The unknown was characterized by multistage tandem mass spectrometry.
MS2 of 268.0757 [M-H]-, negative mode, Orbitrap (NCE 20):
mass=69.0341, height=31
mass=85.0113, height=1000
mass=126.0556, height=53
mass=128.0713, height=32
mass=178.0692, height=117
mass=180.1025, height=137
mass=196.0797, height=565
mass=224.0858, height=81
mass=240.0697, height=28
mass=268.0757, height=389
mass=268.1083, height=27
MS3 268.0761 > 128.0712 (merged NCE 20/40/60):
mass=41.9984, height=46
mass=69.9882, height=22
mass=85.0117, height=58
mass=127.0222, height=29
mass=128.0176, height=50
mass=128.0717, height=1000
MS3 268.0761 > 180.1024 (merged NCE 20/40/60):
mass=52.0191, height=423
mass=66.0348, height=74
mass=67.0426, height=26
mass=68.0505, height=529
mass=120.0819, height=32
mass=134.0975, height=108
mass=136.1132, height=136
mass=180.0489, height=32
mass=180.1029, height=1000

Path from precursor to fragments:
C11H14N3O3S- -(C5H4N2OS)-> C6H10NO2-
1. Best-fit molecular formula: C11H15N3O3S
2. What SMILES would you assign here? CCc1nnsc1C(=O)N1CCCC(C(=O)O)C1
